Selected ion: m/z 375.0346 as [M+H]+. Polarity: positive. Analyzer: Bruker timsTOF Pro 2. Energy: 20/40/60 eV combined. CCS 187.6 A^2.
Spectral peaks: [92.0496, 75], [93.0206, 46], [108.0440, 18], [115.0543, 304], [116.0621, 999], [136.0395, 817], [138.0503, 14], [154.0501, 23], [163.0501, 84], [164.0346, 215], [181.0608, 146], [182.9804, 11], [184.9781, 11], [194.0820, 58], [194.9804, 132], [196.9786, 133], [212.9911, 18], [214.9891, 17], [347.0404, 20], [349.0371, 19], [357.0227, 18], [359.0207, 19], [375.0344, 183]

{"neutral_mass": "374.0266", "precursor_ion": "C17H16BrN2O3+", "fragments": "194.9804 C9H8Br+, 181.0608 C8H9N2O3+, 164.0346 C8H6NO3+, 163.0501 C8H7N2O2+, 136.0395 C7H6NO2+, 116.0621 C9H8+, 115.0543 C9H7+, 92.0496 C6H6N+", "formula": "C17H15BrN2O3", "rdbe": "11", "groups": "ester; amide; methoxy; benzene ring; pyridine; aryl bromide", "smiles": "COC(=O)c1ccc(C(=O)NC2(c3ccc(Br)cc3)CC2)nc1"}
